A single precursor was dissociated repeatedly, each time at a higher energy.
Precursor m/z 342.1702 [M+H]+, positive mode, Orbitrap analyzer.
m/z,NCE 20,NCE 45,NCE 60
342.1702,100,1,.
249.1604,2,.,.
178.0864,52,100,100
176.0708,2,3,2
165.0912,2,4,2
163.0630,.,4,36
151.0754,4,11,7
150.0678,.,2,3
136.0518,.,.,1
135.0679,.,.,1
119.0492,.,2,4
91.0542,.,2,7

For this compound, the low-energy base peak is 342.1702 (C20H24NO4+) and the high-energy base peak is 178.0864 (C10H12NO2+).
Q: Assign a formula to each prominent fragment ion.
178.0864 C10H12NO2+, 163.0630 C9H9NO2+, 151.0754 C9H11O2+
Formula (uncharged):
C20H23NO4
To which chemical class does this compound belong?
Protoberberine alkaloids and derivatives
In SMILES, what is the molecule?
COc1cc2c(cc1O)CCN1Cc3c(ccc(OC)c3OC)CC21
Compound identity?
(+)-Corypalmine
Known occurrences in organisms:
Annona leptopetala, Guatteria friesiana, Corydalis turtschaninovii and 11 more
